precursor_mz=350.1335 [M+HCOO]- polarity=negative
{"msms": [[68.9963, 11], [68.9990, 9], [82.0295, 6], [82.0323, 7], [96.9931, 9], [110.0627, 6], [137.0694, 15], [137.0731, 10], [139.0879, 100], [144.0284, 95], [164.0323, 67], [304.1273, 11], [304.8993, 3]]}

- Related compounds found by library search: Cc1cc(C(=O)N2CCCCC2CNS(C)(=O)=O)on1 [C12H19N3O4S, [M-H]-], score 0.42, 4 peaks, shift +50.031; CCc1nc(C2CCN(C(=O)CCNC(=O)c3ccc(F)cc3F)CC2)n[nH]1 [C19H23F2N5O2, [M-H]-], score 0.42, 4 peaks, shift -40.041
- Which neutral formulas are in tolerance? C13H18F3N3O2 (+0.6 ppm), C14H22F2NO2P (-1.1 ppm), C10H19F4N3O3 (-3.1 ppm), C12H24N3O2PS (+8.6 ppm); 25 CHNOPSFCl formulas within 10 ppm
- Give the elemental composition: C13H18F3N3O2
- Output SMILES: O=C(NC(C1CC1)C(F)(F)F)N1CCN2C(=O)CCC2C1
- What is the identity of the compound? N-(1-cyclopropyl-2,2,2-trifluoroethyl)-6-oxo-octahydropyrrolo[1,2-a]pyrazine-2-carboxamide
- MS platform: Bruker timsTOF Pro 2
- Which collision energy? 40 eV
- Collision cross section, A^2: 174.3
